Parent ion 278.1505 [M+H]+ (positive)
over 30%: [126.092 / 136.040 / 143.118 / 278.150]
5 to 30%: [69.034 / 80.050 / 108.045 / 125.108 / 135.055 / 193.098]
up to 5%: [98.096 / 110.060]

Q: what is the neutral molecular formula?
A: C14H19N3O3
Q: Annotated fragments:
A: 143.118 C7H15N2O+, 136.040 C7H6NO2+, 126.092 C7H12NO+
Q: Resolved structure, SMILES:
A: Cc1ccc(C(=O)NC(C)CN2CCCC2=O)c(=O)[nH]1
Q: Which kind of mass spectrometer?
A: Bruker timsTOF Pro 2
Q: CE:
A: stepped 20/40/60 eV
Q: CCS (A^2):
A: 162.7
